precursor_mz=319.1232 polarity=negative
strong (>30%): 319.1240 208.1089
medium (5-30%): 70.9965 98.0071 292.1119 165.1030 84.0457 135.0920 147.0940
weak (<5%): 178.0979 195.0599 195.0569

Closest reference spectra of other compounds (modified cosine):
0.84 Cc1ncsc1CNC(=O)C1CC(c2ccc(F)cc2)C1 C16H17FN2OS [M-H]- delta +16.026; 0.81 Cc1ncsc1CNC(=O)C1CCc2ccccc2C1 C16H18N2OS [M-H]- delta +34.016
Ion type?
[M-H]-
Deduce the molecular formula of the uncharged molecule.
C15H20N4O2S
Number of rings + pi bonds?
8
Substructures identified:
amide, pyrazole, thiazole
Suggested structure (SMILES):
CCn1cc(C2OCCC2C(=O)NCc2scnc2C)cn1
MS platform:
Bruker timsTOF Pro 2
Energy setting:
20/40/60 eV combined
Collision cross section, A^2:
178.0
